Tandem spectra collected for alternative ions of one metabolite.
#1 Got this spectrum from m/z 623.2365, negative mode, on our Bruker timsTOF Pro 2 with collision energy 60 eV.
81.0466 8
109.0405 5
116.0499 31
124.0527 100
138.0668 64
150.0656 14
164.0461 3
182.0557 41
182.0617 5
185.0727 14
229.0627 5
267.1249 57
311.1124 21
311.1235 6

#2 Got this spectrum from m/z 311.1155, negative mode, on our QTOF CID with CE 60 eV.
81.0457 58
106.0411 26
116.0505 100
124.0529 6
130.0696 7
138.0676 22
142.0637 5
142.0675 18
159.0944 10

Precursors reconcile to 312.1219 from 623.2365 as [2M-H]-, 312.1228 from 311.1155 as [M-H]-.
FORMULA	C16H16N4O3
FRAGMENTS	from the [M-H]- precursor, 142.0675 C10H8N-, 138.0676 C6H8N3O-, 116.0505 C8H6N-, 106.0411 C5H4N3-, 81.0457 C4H5N2-
SMILES	c12ccccc1c(CC(NC(=O)c1cc(C)[nH]n1)C(=O)O)c[nH]2
